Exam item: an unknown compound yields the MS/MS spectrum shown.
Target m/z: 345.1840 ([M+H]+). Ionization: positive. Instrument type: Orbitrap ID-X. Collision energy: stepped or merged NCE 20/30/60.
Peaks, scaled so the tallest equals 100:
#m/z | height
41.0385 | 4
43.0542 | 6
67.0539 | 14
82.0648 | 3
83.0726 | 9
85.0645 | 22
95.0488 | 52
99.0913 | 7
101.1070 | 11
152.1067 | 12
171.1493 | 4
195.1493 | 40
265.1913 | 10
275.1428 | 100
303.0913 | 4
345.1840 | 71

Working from [M+H]+: M = 345.1840 - 1.0073 = 344.1767 Da.
Within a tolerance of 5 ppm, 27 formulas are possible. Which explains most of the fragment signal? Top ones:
C16H28N2O4S -0.7 ppm, 99%
C14H22F2N6O2 -1.5 ppm, 95%
C17H21FN6O +1.8 ppm, 95%
C15H26FN4O2P -3.0 ppm, 99%
C16H26ClFN4O -3.5 ppm, 95%
Equal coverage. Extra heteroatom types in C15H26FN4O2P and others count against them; C16H28N2O4S stands (-0.7 ppm, RDBE 4).
Fragment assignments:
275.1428 C12H23N2O3S+, loss of C4H6O
265.1913 C15H25N2O2+, loss of CH4O2S
195.1493 C11H19N2O+, loss of C5H10O3S
152.1067 C9H14NO+, loss of C7H15NO3S
101.1070 C5H13N2+, loss of C11H16O4S
95.0488 C6H7O+, loss of C10H22N2O3S
85.0645 C5H9O+, loss of C11H20N2O3S
83.0726 C5H9N+, loss of C11H20NO4S
67.0539 C5H7+, loss of C11H22N2O4S
Which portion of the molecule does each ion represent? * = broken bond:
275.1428 *N1CCCN(C(=O)C2(S(C)(=O)=O)CCCC2)CC1
265.1913 *C1(C(=O)N2CCCN(C(=O)C(C)C)CC2)CCCC1
195.1493 *N1CCCN(C(=O)C2(*)CCCC2)CC1
101.1070 *N1CCCN(*)CC1
Assigned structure CC(C)C(=O)N1CCCN(C(=O)C2(S(C)(=O)=O)CCCC2)CC1; molecular formula C16H28N2O4S.
